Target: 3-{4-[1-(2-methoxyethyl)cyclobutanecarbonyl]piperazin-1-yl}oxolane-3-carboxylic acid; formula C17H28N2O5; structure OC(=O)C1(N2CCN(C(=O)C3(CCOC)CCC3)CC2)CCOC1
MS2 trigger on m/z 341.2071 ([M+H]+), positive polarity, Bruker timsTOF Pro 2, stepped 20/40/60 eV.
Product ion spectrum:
<peaks>
141.0916 → 100.0 "C8H13O2+"
81.0702 → 92.0 "C6H9+"
113.0965 → 60.4 "C7H13O+"
79.0547 → 30.4 "C6H7+"
341.2084 → 27.9 "C17H29N2O5+"
83.0856 → 13.7 "C6H11+"
77.0383 → 5.4 "C6H5+"
309.1811 → 3.9 "C16H25N2O4+"
</peaks>
